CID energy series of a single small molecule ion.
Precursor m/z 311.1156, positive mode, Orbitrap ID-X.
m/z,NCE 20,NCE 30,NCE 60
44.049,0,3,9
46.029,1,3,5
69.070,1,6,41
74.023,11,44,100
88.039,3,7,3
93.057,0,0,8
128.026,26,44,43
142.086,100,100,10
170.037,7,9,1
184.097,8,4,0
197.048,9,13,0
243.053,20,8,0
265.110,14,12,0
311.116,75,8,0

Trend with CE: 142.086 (C7H12NO2+) dominant early, 74.023 (C2H4NO2+) dominant late.
Adduct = [M+H]+
Fragments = 265.110 C14H18ClN2O+; 243.053 C10H12ClN2O3+; 197.048 C9H10ClN2O+; 142.086 C7H12NO2+; 128.026 C6H7ClN+; 74.023 C2H4NO2+; 69.070 C5H9+
Formula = C15H19ClN2O3
Smiles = O=C(CC(NC1CCCC1)C(=O)O)Nc1cccc(Cl)c1
Name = 4-(3-chloroanilino)-2-(cyclopentylamino)-4-oxobutanoic acid
